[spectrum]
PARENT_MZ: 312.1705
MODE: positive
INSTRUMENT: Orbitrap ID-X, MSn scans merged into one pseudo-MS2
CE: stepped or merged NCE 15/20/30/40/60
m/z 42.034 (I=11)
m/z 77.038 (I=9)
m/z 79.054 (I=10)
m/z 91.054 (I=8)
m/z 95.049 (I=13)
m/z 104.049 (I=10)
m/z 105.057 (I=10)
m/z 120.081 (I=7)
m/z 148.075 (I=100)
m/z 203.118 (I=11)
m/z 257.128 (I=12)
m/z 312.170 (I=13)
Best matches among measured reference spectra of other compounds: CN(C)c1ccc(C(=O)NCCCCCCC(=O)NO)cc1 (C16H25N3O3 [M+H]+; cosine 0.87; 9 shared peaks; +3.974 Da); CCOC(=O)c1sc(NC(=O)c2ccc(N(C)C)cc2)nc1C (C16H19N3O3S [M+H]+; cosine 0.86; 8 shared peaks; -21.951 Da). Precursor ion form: [M+H]+. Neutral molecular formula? C18H21N3O2. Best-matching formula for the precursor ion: C18H22N3O2+. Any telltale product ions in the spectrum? 77.038 = phenyl. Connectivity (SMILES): Cc1cc(OC2CN(C(=O)c3cccc(N(C)C)c3)C2)ccn1. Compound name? N,N-dimethyl-3-{3-[(2-methylpyridin-4-yl)oxy]azetidine-1-carbonyl}aniline.
